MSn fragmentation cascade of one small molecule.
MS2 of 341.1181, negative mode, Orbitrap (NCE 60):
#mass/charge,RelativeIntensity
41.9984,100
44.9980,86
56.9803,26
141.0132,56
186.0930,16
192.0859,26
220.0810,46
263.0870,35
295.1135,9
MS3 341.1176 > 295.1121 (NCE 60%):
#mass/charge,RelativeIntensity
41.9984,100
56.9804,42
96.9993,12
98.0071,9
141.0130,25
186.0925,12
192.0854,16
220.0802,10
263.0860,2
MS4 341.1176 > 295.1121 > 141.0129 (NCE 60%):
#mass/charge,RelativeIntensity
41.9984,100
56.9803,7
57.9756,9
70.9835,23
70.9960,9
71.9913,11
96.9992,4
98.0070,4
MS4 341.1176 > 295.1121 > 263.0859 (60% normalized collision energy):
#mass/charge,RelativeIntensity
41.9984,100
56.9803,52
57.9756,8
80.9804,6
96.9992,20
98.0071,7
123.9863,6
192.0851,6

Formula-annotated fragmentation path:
C15H21N2O5S- -(CH2O2)-> C14H19N2O3S- -(C9H14O2)-> C5H5N2OS-
C15H21N2O5S- -(CH2O2)-> C14H19N2O3S- -(CH4O)-> C13H15N2O2S-
Adduct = [M+HCOO]-
Formula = C14H20N2O3S
Smiles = COC1(C(=O)Nc2csc(C(N)=O)c2)CCCCCC1
